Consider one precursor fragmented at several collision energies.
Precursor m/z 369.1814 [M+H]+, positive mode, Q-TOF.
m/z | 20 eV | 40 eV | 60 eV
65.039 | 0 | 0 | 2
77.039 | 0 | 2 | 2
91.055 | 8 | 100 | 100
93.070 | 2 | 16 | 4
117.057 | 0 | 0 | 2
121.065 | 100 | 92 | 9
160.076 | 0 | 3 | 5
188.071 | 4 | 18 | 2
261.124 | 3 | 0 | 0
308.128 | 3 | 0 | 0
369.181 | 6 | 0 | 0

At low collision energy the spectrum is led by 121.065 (C8H9O+); at high energy, 91.055 (C7H7+) takes over.
- Which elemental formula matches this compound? C21H24N2O4
- Structure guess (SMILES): COc1ccccc1CN(CCO)C(=O)c1ccc2c(c1)NC(=O)C2(C)C
- Identify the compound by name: N-(2-hydroxyethyl)-N-[(2-methoxyphenyl)methyl]-3,3-dimethyl-2-oxo-2,3-dihydro-1H-indole-6-carboxamide
